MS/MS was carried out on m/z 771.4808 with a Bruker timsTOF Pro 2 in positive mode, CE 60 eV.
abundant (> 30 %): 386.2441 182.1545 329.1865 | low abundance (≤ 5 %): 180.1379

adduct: [2M+H]+
neutral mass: 385.2365
formula: C22H31N3O3
fragments: 386.2441 C22H32N3O3+, 329.1865 C19H25N2O3+, 182.1545 C11H20NO+
smiles: O=C(CN1CCCC(CC2CCOC2)C1)Nc1cccc(C(=O)NC2CC2)c1
